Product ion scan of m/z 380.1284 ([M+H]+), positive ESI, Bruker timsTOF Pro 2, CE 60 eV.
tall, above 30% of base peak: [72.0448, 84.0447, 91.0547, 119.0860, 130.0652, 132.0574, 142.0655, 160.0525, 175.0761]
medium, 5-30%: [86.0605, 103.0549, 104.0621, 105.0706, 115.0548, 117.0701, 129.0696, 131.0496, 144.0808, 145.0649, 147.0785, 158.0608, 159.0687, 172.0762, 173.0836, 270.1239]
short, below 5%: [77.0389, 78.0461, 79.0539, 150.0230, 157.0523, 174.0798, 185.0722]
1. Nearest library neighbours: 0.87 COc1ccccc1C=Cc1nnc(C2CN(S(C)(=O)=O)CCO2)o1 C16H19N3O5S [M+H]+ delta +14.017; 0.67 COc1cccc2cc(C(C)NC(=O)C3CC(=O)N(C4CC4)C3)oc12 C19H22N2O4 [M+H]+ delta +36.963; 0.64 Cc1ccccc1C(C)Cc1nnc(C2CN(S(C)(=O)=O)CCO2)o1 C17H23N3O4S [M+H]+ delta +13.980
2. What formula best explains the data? C17H21N3O5S
3. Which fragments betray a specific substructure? 91.0547 = benzyl/tropylium
4. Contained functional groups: methoxy, sulfonamide, benzene ring, morpholine
5. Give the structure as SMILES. o1c(C=Cc2cc(C)ccc2OC)nnc1C1CN(S(C)(=O)=O)CCO1
6. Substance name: 4-methanesulfonyl-2-{5-[2-(2-methoxy-5-methylphenyl)ethenyl]-1,3,4-oxadiazol-2-yl}morpholine
